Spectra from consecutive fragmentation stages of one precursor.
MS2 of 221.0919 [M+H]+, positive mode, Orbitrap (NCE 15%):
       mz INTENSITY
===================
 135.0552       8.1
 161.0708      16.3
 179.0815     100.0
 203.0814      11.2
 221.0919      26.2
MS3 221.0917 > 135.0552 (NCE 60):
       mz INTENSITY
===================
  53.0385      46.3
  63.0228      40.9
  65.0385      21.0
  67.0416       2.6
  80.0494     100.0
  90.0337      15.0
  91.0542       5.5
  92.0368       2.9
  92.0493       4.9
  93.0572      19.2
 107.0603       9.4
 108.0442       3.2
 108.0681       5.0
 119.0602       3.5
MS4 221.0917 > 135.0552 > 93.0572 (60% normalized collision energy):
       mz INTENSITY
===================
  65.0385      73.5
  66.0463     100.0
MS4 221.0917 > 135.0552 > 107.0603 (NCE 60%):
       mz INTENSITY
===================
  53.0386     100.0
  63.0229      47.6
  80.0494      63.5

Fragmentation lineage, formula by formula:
C11H13N2O3+ -(C4H6O2)-> C7H7N2O+ -(CNO)-> C6H7N+
C11H13N2O3+ -(C4H6O2)-> C7H7N2O+ -(CO)-> C6H7N2+
Q: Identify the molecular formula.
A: C11H12N2O3
Q: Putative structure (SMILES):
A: CC1CC(=O)Nc2cc(C(=O)O)ccc2N1
